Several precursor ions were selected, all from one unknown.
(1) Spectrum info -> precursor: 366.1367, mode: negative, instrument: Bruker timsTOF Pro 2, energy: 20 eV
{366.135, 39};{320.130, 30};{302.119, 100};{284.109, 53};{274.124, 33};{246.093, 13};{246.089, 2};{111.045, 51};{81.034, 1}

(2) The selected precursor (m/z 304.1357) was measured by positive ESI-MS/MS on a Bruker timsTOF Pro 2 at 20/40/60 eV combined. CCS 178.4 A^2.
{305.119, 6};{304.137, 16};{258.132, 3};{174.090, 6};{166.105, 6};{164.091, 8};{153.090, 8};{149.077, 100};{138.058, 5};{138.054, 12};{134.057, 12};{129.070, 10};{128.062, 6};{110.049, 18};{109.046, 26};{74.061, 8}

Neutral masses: 321.1385 from 366.1367 as [M+HCOO]-; 321.1390 from 304.1357 as [M+H-H2O]+.
formula	C17H20FNO4
fragments	from the [M+HCOO]- precursor, 320.130 C17H19FNO4-, 302.119 C17H17FNO3-, 284.109 C17H15FNO2-, 274.124 C16H17FNO2-, 111.045 C6H7O2-
name	(3R,4S,5R)-3,4,5-trihydroxy-N-[(1r,3r)-3-(2-fluorophenyl)cyclobutyl]cyclohex-1-ene-1-carboxamide
smiles	C(=O)(NC1CC(c2ccccc2F)C1)C1=CC(O)C(O)C(O)C1
